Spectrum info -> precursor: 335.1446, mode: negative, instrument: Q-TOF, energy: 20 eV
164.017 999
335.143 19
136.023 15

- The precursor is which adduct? [M-H]-
- Top-ranked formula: C17H24N2O3S
- Annotated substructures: amide; lactam; alcohol; thioether; benzene ring
- Structure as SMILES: CC(C)C(C)(O)CNC(=O)CCN1C(=O)CSc2ccccc21
